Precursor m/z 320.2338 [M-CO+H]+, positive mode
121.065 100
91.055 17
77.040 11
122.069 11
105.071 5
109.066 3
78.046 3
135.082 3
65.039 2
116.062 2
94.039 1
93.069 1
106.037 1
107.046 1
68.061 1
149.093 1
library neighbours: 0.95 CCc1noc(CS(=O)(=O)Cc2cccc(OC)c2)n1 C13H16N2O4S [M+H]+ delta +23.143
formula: C19H29N3O3
fragments: 121.065 C8H9O+; 109.066 C7H9O+; 105.071 C8H9+; 91.055 C7H7+; 77.040 C6H5+
smiles: CCC1C(=O)NCCN1CC(=O)NC(c1ccc(OC)cc1)C(C)C
instrument: Bruker timsTOF Pro 2
collision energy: 60 eV
ccs: 183.7
